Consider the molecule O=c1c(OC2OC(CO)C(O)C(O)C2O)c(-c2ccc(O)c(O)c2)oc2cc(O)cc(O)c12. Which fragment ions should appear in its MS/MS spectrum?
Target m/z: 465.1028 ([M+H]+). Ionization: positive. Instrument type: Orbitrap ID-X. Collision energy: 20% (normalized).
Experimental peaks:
INTENSE: 303.0502. MODERATE: 61.0281 85.0280 91.0385. FAINT: 97.0278 127.0384 145.0493.
